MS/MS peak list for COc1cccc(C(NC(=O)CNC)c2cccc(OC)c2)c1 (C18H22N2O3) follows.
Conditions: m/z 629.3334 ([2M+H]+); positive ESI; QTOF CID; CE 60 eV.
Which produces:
#1 x=195.0797 y=0.08
#2 x=197.0623 y=0.06
#3 x=199.1101 y=0.07
#4 x=213.0898 y=0.07
#5 x=227.1076 y=1.00
